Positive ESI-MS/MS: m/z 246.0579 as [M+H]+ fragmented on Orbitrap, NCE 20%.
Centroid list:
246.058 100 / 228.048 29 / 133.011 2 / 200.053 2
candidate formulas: C13H11NO2S (-1.7 ppm), C8H11F4NOS (+3.6 ppm), C6H11N7S2 (-4.5 ppm), C6H8FN7OS (+4.6 ppm); 11 CHNOPSFCl formulas within 5 ppm
formula: C13H11NO2S
fragments: 228.048 C13H10NOS+
smiles: O=C(O)c1sc(C2CC2)nc1-c1ccccc1
